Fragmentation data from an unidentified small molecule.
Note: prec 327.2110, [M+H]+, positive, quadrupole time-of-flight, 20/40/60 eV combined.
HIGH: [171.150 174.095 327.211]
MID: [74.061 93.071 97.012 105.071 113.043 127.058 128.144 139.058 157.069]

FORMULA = C17H30N2O2S
SMILES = O=C(NCCC1CCCCC1)NC1CCOC2(CCSC2)C1
